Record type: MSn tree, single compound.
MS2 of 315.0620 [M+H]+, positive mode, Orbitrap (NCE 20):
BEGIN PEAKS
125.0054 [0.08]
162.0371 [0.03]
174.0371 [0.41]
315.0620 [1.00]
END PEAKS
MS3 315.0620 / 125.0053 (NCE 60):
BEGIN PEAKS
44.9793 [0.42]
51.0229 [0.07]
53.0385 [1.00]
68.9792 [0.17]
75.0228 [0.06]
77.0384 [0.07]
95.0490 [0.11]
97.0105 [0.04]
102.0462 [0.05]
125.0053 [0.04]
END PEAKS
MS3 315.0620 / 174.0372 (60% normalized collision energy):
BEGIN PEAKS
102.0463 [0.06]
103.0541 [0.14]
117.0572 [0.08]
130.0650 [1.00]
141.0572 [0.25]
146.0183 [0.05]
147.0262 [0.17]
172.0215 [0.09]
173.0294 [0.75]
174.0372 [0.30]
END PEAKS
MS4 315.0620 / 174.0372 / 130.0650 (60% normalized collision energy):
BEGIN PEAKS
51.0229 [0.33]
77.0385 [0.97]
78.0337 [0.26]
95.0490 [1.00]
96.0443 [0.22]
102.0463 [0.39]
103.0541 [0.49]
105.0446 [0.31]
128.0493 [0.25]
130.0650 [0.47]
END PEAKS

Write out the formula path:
C16H15N2OS2+, minus C10H10N2S gives C6H5OS+
C16H15N2OS2+, minus C6H7NOS gives C10H8NS+, minus CS gives C9H8N+
Which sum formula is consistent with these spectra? C16H14N2OS2
Can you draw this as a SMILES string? Cc1csc(C(=O)NCc2cccnc2-c2cccs2)c1
